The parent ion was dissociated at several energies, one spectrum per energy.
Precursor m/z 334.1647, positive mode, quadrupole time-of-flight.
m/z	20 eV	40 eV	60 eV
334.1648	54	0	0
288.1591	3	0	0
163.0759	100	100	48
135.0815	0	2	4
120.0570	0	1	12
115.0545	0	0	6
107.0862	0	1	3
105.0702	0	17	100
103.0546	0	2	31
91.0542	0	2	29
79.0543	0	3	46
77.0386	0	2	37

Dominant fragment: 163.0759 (C10H11O2+) at low energy, 105.0702 (C8H9+) at high energy.
Which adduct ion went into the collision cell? [M+H]+
Dominant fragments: 163.0759 C10H11O2+; 120.0570 C8H8O+; 105.0702 C8H9+; 103.0546 C8H7+; 91.0542 C7H7+; 79.0543 C6H7+; 77.0386 C6H5+
Empirical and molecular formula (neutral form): C18H23NO5
Exam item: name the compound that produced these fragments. (3aS,7aS)-2-(4-methoxy-3,5-dimethylbenzoyl)-octahydropyrano[3,4-c]pyrrole-7a-carboxylic acid
Structure, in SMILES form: COc1c(C)cc(C(=O)N2CC3COCCC3(C(=O)O)C2)cc1C
